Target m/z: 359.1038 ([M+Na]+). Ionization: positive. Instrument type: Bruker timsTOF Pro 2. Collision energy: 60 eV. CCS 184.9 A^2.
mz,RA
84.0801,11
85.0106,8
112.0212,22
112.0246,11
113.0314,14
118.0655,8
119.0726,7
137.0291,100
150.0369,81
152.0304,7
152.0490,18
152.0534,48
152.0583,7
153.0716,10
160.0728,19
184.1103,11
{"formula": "C16H20N2O4S", "smiles": "O=C(O)C1C2CCCC2CN1C(=O)c1csc(C2CCCO2)n1"}
